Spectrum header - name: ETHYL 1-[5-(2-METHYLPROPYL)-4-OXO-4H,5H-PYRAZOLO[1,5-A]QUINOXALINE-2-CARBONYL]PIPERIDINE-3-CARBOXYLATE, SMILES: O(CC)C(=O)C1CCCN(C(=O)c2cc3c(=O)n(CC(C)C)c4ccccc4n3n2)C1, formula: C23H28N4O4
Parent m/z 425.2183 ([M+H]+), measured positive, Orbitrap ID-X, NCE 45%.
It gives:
212.0451	0.09 C11H6N3O2+
230.0556	0.07
268.1079	0.95 C15H14N3O2+
286.1186	1.00
351.1810	0.02 C20H23N4O2+
